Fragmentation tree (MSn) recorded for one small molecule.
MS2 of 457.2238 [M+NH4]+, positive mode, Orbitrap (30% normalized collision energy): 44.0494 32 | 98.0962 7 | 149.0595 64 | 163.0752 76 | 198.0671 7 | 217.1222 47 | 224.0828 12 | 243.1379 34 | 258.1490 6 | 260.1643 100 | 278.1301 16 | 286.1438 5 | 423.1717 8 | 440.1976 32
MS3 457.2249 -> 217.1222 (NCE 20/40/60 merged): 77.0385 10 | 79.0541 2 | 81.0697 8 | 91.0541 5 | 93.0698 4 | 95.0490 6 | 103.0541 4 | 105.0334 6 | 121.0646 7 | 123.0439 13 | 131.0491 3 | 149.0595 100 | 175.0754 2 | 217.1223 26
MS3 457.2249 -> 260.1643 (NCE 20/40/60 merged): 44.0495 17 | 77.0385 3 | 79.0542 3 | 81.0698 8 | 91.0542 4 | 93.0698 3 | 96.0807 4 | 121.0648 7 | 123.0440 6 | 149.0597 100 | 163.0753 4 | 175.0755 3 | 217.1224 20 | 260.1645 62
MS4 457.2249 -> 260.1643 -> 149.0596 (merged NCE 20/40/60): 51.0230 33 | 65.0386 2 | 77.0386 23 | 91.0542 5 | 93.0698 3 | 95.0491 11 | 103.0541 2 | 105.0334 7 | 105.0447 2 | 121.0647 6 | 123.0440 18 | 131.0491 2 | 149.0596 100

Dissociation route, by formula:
C24H30FN4O4+ -(C10H13FN4O2)-> C14H17O2+
C24H30FN4O4+ -(C8H8FN3O2)-> C16H22NO2+ -(C7H13N)-> C9H9O2+
What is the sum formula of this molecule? C24H26FN3O4. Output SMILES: CC1c2cc3c(cc2C2(CCCC2)CN1C(=O)Nc1ccc(F)c(C(N)=O)c1)OCCO3.
